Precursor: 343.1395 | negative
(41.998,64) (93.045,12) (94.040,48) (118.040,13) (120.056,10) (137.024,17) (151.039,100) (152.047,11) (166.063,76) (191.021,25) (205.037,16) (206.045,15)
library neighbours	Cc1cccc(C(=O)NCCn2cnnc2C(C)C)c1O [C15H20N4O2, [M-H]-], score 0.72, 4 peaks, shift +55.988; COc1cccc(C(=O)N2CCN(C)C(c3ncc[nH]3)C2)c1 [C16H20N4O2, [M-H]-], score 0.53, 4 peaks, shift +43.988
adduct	[M-H]-
formula	C17H20N4O4
diagnostic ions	41.998 = cyanate
groups	amide, methoxy, benzene ring
smiles	O(C)c1c(OC)cc(C(=O)NC2CN(c3cnccn3)C2)cc1OC
instrument	Orbitrap ID-X
collision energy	60% (normalized)
